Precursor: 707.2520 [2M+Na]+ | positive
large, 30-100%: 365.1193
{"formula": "C15H17F3N4O2", "rdbe": "8", "instrument": "Bruker timsTOF Pro 2", "collision_energy": "40 eV", "ccs": "250.9"}
